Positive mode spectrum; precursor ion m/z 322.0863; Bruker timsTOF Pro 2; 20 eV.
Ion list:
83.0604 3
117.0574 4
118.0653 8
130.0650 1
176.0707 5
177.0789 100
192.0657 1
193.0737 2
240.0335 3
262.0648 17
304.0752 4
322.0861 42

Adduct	[M+H]+
Neutral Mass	321.0783
Formula	C14H15N3O4S
Rdbe	9
Smiles	Cc1ncc(S(=O)(=O)N2CC(CC(=O)O)c3ccccc32)[nH]1
